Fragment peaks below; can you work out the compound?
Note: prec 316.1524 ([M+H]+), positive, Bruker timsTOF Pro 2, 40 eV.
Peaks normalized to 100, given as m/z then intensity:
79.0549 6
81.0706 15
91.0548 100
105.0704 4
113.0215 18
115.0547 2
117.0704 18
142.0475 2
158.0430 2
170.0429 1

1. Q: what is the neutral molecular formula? C16H20F3NO2
2. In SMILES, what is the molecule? O=C(COCC(F)(F)F)NCC1CCCC1c1ccccc1
